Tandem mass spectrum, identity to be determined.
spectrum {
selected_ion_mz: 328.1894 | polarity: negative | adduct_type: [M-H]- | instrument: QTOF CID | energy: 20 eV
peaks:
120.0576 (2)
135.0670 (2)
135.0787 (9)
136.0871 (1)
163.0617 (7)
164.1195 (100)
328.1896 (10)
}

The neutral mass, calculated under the [M-H]- assumption, is 328.1894 + 1.0073 = 329.1967 Da.
Mass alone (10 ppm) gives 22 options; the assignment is C16H23N7O, error +0.8 ppm, RDBE 9.
Consistent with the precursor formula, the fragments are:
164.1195 C9H14N3-, loss of C7H8N4O
163.0617 C7H7N4O-, loss of C9H15N3
Likely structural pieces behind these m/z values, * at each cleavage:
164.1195 *Nc1ccc(N(CC)CC)nc1
163.0617 *C(=O)NCc1nncn1C1CC1
Assigned: 3-[(4-cyclopropyl-4H-1,2,4-triazol-3-yl)methyl]-1-[6-(diethylamino)pyridin-3-yl]urea / C16H23N7O / CCN(CC)c1ccc(NC(=O)NCc2nncn2C2CC2)cn1
